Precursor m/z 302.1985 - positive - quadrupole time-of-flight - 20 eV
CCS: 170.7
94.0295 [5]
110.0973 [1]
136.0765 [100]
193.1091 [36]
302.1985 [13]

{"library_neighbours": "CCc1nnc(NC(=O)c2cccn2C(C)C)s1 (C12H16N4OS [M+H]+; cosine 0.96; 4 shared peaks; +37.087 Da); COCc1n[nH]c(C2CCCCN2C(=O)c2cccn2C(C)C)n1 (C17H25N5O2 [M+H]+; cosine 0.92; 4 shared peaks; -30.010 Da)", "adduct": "[M+H]+", "formula": "C16H23N5O", "smiles": "Cc1nc(C2CCCCN2C(=O)c2cccn2C(C)C)n[nH]1", "name": "2-(5-methyl-1H-1,2,4-triazol-3-yl)-1-[1-(propan-2-yl)-1H-pyrrole-2-carbonyl]piperidine"}
